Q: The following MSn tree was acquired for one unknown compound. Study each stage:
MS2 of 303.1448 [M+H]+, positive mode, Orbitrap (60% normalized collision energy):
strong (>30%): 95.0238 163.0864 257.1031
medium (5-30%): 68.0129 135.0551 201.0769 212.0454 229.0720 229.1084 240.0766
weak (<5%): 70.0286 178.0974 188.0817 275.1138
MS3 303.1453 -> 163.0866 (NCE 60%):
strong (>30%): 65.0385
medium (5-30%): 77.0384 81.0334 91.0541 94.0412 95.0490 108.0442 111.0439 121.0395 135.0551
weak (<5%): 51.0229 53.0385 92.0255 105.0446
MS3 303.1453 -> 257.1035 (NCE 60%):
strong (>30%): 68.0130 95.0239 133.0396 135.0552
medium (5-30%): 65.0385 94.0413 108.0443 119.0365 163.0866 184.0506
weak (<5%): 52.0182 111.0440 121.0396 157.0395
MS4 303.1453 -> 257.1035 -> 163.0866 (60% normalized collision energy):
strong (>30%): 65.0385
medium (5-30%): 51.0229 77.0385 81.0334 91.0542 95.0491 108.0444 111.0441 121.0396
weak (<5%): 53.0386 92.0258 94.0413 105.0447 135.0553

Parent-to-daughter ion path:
C15H19N4O3+ -(C2H6O)-> C13H13N4O2+
formula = C15H18N4O3
smiles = CCOC(=O)c1cnc(Nc2ccc(OCC)cc2)nc1N
name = ethyl 4-amino-2-(4-ethoxyanilino)-5-pyrimidinecarboxylate
